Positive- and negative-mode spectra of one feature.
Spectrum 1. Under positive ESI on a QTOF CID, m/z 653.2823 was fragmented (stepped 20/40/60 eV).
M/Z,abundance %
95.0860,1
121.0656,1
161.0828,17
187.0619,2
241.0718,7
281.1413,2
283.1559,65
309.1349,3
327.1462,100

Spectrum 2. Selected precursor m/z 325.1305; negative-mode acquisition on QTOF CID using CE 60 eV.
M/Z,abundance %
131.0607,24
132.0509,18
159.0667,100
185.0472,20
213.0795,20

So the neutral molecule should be 326.1375 from 653.2823 as [2M+H]+, 326.1378 from 325.1305 as [M-H]-.
Determine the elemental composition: C17H18N4O3
Annotated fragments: from the [2M+H]+ precursor, 327.1462 C17H19N4O3+, 283.1559 C16H19N4O+, 241.0718 C12H9N4O2+, 161.0828 C8H9N4+
Proposed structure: O=C(O)C1(C(=O)Nc2cccc(-c3nnc[nH]3)c2)CC2(CCC2)C1
